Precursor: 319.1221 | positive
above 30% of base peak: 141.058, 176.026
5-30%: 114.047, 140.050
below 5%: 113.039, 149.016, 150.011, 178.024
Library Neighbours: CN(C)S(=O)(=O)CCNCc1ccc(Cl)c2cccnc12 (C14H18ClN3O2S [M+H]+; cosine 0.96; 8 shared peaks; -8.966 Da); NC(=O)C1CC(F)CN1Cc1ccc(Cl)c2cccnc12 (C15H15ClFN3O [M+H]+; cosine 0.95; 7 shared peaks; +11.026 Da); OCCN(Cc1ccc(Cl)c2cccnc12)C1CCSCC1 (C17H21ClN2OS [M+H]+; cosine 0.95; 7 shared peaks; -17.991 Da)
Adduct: [M+H]+
Neutral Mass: 318.1135
Formula: C17H19ClN2O2
Smiles: COC(=O)C1CN(Cc2ccc(Cl)c3cccnc23)CC1C
Name: rac-methyl (3R,4R)-1-[(5-chloroquinolin-8-yl)methyl]-4-methylpyrrolidine-3-carboxylate
Instrument: Bruker timsTOF Pro 2
Collision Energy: 60 eV
